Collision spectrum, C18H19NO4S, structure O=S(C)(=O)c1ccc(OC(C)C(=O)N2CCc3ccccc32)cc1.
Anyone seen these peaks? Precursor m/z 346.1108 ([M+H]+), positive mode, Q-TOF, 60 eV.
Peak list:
high [> 30 %]: m/z 118.0653 146.0968 131.0732 91.0541
mid [5–30 %]: m/z 130.0654 117.0575 120.0806 174.0916 77.0384 144.0811 103.0542
Collision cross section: 187.6
